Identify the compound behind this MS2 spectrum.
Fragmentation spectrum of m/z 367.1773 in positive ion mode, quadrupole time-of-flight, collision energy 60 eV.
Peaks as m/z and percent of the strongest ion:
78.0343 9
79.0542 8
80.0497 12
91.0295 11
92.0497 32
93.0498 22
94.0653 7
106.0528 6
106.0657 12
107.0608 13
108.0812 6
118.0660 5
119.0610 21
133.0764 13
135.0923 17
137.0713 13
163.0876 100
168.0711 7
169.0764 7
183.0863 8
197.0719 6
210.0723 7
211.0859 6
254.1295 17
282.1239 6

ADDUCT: [M+H]+
FRAGMENTS: 254.1295 C15H16N3O+; 163.0876 C9H11N2O+; 137.0713 C7H9N2O+; 135.0923 C8H11N2+; 133.0764 C8H9N2+; 119.0610 C7H7N2+; 107.0608 C6H7N2+; 92.0497 C6H6N+
FORMULA: C20H22N4O3
SMILES: O=C(NC1CC1)c1cccc(NC(=O)c2cc(N3CCOCC3)ccn2)c1
